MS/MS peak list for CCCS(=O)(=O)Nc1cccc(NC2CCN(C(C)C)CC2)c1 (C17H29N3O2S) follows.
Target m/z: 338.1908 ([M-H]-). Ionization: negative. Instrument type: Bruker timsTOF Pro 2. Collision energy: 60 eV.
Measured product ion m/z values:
**major, > 30 %** 107.0608 [C6H7N2-]	106.0542 [C6H6N2-]
**moderate, 5–30 %** 232.1839	133.0771 [C8H9N2-]	232.1772	231.1681
